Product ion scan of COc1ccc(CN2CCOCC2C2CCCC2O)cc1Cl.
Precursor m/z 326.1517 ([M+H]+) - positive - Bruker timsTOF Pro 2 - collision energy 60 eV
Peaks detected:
intense (> 30 %) | 155.026; 77.039; 105.034
faint (≤ 5 %) | 112.008; 91.055; 140.003
CCS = 177.1
